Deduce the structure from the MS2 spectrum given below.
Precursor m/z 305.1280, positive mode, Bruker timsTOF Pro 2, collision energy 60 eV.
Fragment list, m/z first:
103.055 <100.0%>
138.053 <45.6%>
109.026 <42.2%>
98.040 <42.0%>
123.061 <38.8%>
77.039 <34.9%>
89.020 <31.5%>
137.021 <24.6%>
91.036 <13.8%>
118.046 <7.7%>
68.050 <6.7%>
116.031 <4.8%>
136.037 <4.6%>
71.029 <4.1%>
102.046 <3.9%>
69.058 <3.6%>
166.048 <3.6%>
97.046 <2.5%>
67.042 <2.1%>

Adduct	[M+H]+
Formula	C14H16F4N2O
Groups	amide; secondary amine; benzene ring; pyrrolidine; trifluoromethyl; aryl fluoride
Smiles	O=C(NCCc1ccccc1F)C1CNCC1C(F)(F)F
